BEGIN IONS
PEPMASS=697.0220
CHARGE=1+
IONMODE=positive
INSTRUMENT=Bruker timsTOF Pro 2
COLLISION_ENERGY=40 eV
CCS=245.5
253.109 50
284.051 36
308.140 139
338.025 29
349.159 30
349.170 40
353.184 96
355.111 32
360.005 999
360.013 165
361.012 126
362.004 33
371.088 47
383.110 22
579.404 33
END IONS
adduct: [2M+Na]+
formula: C11H10F3N3O2S2
precursor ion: C22H20F6N6NaO4S4+
